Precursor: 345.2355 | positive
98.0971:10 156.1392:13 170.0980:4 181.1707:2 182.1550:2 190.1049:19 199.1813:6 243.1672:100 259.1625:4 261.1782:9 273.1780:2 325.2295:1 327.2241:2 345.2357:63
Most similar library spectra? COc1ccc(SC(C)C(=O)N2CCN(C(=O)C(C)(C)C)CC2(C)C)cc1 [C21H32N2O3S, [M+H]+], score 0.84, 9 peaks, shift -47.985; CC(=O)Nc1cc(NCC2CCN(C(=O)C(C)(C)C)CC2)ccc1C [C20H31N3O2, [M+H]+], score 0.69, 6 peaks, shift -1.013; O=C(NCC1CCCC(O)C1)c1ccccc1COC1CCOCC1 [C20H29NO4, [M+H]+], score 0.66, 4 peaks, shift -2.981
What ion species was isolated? [M+H]+
Mass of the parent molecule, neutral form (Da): 344.2275
Which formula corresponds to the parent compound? C18H30F2N2O2
Substructures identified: amide; piperazine
Structure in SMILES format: CC(C)(C)C(=O)N1CCN(C(=O)C2CCC(F)(F)CC2)C(C)(C)C1
Instrument: Bruker timsTOF Pro 2
Which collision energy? 20 eV
Collision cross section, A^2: 187.3
